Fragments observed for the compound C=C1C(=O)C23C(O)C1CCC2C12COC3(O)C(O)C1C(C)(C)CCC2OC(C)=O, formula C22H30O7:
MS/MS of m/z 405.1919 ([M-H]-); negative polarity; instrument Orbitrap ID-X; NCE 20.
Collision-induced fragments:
59.0132   52 / 163.0758   14 / 283.1702   23 / 287.0559   8 / 299.1646   17
309.1494   15 / 327.1599   100 / 343.1916   59 / 345.1705   27 / 387.1815   61
405.1924   21
